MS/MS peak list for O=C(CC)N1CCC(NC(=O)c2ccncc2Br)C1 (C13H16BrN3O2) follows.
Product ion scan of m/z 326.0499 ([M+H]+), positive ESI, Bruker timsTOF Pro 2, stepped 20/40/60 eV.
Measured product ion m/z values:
(70.0661,0.04) (128.9340,0.07) (155.9449,0.16) (183.9402,0.27) (252.9979,0.04) (270.0241,1.00) (326.0503,0.31)
